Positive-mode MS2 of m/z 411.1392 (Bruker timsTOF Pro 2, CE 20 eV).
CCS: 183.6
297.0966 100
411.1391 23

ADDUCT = [M+H]+
CANDIDATE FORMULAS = C20H27O5PS (+0.6 ppm), C17H17F3N6O3 (+1.2 ppm), C18H24FN4O2PS (-5.5 ppm), C14H27Cl2F3N4S (+8.2 ppm); 196 CHNOPSFCl formulas within 10 ppm
FORMULA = C17H17F3N6O3
PRECURSOR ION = C17H18F3N6O3+
SMILES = COCc1noc(CN2CCC(c3nc(-c4cccnc4)no3)(C(F)(F)F)C2)n1
